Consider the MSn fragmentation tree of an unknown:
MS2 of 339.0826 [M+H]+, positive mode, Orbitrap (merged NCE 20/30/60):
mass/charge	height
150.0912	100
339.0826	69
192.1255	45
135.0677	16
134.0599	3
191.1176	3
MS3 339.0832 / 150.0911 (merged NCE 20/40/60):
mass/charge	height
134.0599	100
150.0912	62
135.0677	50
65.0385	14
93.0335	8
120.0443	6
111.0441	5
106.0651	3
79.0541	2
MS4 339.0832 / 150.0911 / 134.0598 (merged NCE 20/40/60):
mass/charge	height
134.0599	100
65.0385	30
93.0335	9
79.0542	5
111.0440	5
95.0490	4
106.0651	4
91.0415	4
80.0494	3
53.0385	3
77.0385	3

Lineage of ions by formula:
C15H19N2O3S2+, minus C6H7NO2S2 gives C9H12NO+, minus CH4 gives C8H8NO+
1. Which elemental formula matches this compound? C15H18N2O3S2
2. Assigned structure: COc1ccccc1N1CCN(S(=O)(=O)c2cccs2)CC1
3. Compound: 1-(2-Methoxy-phenyl)-4-(thiophene-2-sulfonyl)-piperazine
